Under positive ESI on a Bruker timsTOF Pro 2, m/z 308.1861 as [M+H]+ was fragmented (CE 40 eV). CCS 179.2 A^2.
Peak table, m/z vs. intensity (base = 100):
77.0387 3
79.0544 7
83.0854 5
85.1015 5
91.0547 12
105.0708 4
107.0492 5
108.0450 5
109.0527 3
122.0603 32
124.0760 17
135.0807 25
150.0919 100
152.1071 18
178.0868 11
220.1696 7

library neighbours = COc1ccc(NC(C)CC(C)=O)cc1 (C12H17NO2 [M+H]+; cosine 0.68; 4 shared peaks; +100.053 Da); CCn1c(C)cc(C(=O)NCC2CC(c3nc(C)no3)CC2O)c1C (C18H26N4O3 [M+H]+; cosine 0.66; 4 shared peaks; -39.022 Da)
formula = C17H25NO4
fragments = 150.0919 C9H12NO+; 135.0807 C9H11O+; 122.0603 C7H8NO+
smiles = CCOc1cc(NC(=O)CC(CC)(CC)C(=O)O)ccc1C
